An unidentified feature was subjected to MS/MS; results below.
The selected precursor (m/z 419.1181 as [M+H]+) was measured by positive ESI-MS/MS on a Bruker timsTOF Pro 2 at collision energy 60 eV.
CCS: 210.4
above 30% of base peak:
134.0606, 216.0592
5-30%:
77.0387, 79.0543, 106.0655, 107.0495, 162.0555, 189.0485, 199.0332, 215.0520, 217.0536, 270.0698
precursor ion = C22H19N4O3S+
fragments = 270.0698 C14H12N3OS+; 216.0592 C11H10N3S+; 199.0332 C11H7N2S+; 162.0555 C9H8NO2+; 134.0606 C8H8NO+; 107.0495 C7H7O+; 106.0655 C7H8N+; 77.0387 C6H5+
diagnostic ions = 77.0387 = phenyl
formula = C22H18N4O3S
rdbe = 16
smiles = O=C(CCN1C(=O)COc2ccccc21)Nc1ccc(-c2cn3ccsc3n2)cc1
